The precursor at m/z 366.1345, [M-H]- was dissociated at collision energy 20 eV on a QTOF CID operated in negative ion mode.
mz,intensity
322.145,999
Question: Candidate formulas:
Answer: C21H21NO5 (-0.5 ppm), C19H20F3NO3 (+6.1 ppm), C13H23ClF5N3O (-8.7 ppm); 81 CHNOPSFCl formulas within 10 ppm
Question: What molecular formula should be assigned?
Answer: C21H21NO5
Question: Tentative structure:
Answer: COc1cccc(C2CN(Cc3ccc4oc(C(=O)O)cc4c3)CCO2)c1
Question: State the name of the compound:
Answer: 5-{[2-(3-methoxyphenyl)morpholin-4-yl]methyl}-1-benzofuran-2-carboxylic acid
